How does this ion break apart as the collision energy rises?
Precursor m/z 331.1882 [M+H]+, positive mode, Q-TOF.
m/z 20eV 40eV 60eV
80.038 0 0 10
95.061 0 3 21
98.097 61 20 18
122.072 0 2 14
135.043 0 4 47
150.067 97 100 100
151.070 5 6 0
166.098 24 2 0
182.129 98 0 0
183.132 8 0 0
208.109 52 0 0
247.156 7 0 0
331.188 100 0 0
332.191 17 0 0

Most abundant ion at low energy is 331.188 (C16H23N6O2+); at high energy it is 150.067 (C7H8N3O+).
Suggest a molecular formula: C16H22N6O2. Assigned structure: C(=O)(Nc1cnc(CC)nc1)N1CCCCCC1c1noc(C)n1. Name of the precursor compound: N-(2-ethylpyrimidin-5-yl)-2-(5-methyl-1,2,4-oxadiazol-3-yl)azepane-1-carboxamide.
